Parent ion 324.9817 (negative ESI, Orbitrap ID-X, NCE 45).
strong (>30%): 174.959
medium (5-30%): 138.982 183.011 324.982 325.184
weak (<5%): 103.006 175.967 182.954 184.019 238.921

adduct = [M-H]-
neutral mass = 325.9895
precursor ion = C10H11Cl2N2O4S-
fragments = 238.921 C6H3Cl2NO3S-, 175.967 C6H4Cl2NO-
formula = C10H12Cl2N2O4S
rdbe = 5
groups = phenol; aniline nitrogen; sulfonamide; benzene ring; morpholine; aryl chloride
smiles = C1CN(S(=O)(=O)Nc2cc(O)c(Cl)cc2Cl)CCO1
